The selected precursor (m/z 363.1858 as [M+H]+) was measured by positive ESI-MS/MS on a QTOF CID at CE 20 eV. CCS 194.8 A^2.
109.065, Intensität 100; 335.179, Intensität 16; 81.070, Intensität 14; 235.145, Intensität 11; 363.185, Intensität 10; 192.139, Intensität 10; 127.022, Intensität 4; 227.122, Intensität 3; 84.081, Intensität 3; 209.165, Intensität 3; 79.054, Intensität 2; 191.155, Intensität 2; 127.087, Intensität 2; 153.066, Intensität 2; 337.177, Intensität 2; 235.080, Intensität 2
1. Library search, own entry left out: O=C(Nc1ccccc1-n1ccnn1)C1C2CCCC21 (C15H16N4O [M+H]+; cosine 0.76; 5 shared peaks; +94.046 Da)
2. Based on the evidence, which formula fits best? C18H26N4O2S
3. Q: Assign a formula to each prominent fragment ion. 235.145 C13H19N2O2+, 109.065 C7H9O+, 81.070 C6H9+
4. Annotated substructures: amide, piperidine
5. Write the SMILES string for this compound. CC(C)c1nnsc1C(=O)NC1CCN(C(=O)C23CCCC2C3)CC1
